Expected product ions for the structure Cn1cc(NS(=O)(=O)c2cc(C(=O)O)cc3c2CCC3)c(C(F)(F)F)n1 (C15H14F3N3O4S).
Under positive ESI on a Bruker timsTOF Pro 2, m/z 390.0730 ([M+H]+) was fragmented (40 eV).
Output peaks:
strong (>30%): 142.041 164.044 [C5H5F3N3+] 191.017 209.027 254.093 266.093 269.072 282.088 285.091 286.099 350.061 [C15H13FN3O4S+]
medium (5-30%): 145.045 146.054 221.096 238.074 238.098 239.082 240.067 242.110 262.068
Collision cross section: 176.4
